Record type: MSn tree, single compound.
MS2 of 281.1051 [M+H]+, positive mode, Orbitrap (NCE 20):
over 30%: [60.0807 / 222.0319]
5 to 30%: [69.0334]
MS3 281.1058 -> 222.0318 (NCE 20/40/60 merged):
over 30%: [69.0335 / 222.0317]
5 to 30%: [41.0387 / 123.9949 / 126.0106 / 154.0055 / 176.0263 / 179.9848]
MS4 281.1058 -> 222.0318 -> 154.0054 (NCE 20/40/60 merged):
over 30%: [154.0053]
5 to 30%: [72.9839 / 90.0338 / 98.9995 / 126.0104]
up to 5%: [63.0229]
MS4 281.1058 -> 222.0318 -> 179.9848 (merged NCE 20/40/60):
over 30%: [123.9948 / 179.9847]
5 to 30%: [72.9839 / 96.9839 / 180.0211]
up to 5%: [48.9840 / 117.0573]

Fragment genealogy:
C14H18ClN2O2+ -(C3H9N)-> C11H9ClNO2+ -(C4H4O)-> C7H5ClNO+
C14H18ClN2O2+ -(C3H9N)-> C11H9ClNO2+ -(C3H6)-> C8H3ClNO2+
FORMULA: C14H17ClN2O2
SMILES: CC(C)NC(=O)c1ccc(Cl)cc1NC(=O)C1CC1
